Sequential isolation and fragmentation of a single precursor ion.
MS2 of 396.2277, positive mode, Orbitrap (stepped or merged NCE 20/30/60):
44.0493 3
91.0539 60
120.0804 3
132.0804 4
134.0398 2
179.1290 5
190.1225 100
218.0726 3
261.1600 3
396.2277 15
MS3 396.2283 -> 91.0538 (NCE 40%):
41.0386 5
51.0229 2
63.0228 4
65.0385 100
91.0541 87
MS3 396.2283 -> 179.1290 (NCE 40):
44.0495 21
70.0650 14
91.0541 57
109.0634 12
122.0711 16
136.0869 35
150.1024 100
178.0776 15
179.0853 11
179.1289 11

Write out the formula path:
C23H30N3O3+ -(C16H23N3O3)-> C7H7+
Question: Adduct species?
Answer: [M+H]+
Question: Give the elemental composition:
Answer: C23H29N3O3
Question: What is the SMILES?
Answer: C(=O)(NCc1ccccc1)C(C)NC(=O)C(c1ccccc1)N1CCC(O)CC1
